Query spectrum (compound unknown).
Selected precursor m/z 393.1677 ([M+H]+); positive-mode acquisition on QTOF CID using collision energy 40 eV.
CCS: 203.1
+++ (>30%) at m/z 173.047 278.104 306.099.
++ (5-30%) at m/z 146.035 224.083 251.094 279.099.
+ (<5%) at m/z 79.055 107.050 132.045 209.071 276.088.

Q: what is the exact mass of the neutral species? 392.1597
State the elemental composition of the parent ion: C20H21N6O3+
Major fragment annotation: 306.099 C16H12N5O2+, 279.099 C14H11N6O+, 278.104 C15H12N5O+, 276.088 C15H10N5O+, 224.083 C13H10N3O+, 209.071 C13H9N2O+, 173.047 C8H5N4O+
Determine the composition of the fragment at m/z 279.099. C14H11N6O+
Neutral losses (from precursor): C4H9NO (morpholine) to 306.099
Neutral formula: C20H20N6O3
What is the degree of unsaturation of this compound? 14
Detected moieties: amide; benzene ring; pyridine; morpholine
Identify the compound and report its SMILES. c1ncn(-c2ccc(C(=O)Nc3ccc(C)c(C(=O)N4CCOCC4)c3)cn2)n1
